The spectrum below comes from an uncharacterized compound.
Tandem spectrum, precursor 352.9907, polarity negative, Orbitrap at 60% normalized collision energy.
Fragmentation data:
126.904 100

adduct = [M-H]-
formula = C12H11IN4O
groups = amide; benzene ring; pyrazole
smiles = Cn1nccc1C=NNC(=O)c1ccccc1I
